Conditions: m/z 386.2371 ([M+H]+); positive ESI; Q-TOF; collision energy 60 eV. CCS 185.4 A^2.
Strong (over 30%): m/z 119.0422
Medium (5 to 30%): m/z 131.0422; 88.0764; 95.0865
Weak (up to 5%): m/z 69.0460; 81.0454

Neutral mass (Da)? 385.2289
Give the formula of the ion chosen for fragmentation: C18H30F2N5O2+
Which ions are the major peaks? 131.0422 C5H5F2N2+; 119.0422 C4H5F2N2+; 95.0865 C7H11+; 88.0764 C4H10NO+; 69.0460 C3H5N2+
Can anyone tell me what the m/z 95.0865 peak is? C7H11+
From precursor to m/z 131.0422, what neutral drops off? C13H25N3O2
Give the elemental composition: C18H29F2N5O2
How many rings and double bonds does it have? 6
Functional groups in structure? tertiary amine, urea, morpholine, imidazole
Canonical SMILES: CN(Cc1nccn1C(F)F)C(=O)NCC1(N2CCOCC2)CCCCC1
